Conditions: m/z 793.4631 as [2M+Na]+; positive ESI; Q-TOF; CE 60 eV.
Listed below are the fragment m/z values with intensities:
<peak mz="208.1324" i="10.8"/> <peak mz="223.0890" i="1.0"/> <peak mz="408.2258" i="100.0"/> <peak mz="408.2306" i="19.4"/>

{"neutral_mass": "385.2365", "formula": "C22H31N3O3", "name": "N-[2-(4-methyl-1H-indol-3-yl)ethyl]-4-[(oxolan-2-yl)methoxy]piperidine-1-carboxamide", "smiles": "Cc1cccc2[nH]cc(CCNC(=O)N3CCC(OCC4CCCO4)CC3)c12"}
